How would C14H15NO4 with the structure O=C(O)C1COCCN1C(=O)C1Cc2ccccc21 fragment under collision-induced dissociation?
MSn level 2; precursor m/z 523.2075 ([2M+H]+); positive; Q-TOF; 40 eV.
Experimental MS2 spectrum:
strong (>30%): 262.108 [C14H16NO4+] 234.111 [C13H16NO3+] 103.054 [C8H7+] 216.102 [C13H14NO2+]
medium (5-30%): 132.064 [C5H10NO3+] 130.051 [C5H8NO3+] 190.085 [C11H12NO2+] 84.045 [C4H6NO+] 86.060 [C4H8NO+] 210.069 [C14H10O2+]
weak (<5%): 244.096 [C14H14NO3+]
Collision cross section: 213.6
